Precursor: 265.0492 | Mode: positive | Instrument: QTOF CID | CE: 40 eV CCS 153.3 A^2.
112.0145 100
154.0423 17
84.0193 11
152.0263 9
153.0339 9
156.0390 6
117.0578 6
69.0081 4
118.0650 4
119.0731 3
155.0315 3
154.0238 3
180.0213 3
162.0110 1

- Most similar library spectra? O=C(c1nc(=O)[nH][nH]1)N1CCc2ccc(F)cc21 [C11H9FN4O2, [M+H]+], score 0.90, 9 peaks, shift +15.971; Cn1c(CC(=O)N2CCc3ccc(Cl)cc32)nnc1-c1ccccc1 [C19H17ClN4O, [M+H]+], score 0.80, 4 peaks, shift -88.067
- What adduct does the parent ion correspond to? [M+H]+
- Determine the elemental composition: C11H9ClN4O2
- Precursor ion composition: C11H10ClN4O2+
- Assign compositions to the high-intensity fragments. 154.0423 C8H9ClN+; 112.0145 C3H2N3O2+; 84.0193 C2H2N3O+
- Fragment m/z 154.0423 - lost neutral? C3HN3O2
- Structure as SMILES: O=C(c1nc(=O)[nH][nH]1)N1CCc2c(Cl)cccc21
